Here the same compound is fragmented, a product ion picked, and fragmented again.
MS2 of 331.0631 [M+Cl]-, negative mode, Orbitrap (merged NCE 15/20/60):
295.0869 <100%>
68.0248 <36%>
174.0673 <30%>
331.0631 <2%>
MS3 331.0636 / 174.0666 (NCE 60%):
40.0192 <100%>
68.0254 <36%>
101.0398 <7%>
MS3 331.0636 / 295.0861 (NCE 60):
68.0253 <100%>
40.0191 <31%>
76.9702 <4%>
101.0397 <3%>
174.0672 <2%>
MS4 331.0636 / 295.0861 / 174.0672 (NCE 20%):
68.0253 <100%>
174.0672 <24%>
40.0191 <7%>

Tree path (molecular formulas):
C12H16ClN4O3S-, minus C3H8ClNO2S gives C9H8N3O-
C12H16ClN4O3S-, minus ClH gives C12H15N4O3S-, minus C3H7NO2S gives C9H8N3O-
- What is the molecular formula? C12H16N4O3S
- Output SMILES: CS(=O)(=O)NCCn1cc(C(O)c2ccccc2)nn1
